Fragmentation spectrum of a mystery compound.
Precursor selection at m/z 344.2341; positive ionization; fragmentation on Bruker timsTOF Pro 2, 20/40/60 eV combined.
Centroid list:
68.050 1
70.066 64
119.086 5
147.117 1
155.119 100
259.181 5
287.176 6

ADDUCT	[M+H]+
NEUTRAL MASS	343.2260
PRECURSOR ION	C20H30N3O2+
FRAGMENTS	287.176 C17H23N2O2+, 259.181 C16H23N2O+, 155.119 C8H15N2O+, 119.086 C9H11+, 70.066 C4H8N+
DIAGNOSTIC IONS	70.066 = pyrrolinium (proline/pyrrolidine immonium)
FORMULA	C20H29N3O2
RDBE	8
GROUPS	amide, urea, benzene ring, pyrrolidine
SMILES	Cc1ccc(CC(C)NC(=O)N2CCCC2C(=O)NC2CC2)c(C)c1
